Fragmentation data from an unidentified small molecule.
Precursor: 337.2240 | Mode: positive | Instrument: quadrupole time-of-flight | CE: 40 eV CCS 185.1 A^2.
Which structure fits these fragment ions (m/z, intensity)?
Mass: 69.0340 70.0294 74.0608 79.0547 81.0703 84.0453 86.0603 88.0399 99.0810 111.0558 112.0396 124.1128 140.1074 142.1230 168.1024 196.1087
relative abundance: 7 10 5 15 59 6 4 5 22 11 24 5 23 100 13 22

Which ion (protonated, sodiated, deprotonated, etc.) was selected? [M+H]+
Which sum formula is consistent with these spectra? C17H28N4O3
SMILES: CC(C)c1noc(CCCNC(=O)N2CCOC3(CCCC3)C2)n1
